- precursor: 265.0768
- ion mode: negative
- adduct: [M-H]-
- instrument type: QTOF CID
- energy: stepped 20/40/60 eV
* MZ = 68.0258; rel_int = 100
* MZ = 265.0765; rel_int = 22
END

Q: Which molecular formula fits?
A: C11H14N4O2S
Q: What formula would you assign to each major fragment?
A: 68.0258 C2H2N3-
Q: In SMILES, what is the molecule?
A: CC(Cn1cncn1)NS(=O)(=O)c1ccccc1
Q: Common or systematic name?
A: N-[1-(1H-1,2,4-triazol-1-yl)propan-2-yl]benzenesulfonamide
